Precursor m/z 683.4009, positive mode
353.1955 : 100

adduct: [2M+Na]+
formula: C18H26N4O2
precursor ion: C36H52N8NaO4+
instrument: Bruker timsTOF Pro 2
collision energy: 20 eV
ccs: 267.2
